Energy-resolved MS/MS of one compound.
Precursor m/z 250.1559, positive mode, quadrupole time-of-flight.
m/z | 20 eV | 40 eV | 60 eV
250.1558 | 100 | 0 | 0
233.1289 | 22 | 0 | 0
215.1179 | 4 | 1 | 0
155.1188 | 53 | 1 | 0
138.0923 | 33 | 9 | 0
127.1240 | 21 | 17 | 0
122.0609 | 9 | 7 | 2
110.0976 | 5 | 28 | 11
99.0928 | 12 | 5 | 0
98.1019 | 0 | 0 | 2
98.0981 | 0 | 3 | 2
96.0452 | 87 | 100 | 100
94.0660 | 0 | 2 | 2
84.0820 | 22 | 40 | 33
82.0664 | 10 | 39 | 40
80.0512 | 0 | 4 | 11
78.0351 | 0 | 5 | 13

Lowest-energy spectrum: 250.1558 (C13H20N3O2+) on top. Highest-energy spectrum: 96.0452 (C5H6NO+) on top.
adduct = [M+H]+
formula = C13H19N3O2
smiles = CC(Oc1cccnc1)C(=O)N1CCCC(N)C1
